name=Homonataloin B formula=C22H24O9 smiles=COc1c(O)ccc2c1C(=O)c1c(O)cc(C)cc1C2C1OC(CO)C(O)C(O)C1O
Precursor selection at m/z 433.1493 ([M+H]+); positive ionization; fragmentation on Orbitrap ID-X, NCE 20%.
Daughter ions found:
tall: m/z 271.0968 256.0732
medium: m/z 433.1501 85.0282
short: m/z 145.0495 127.0387
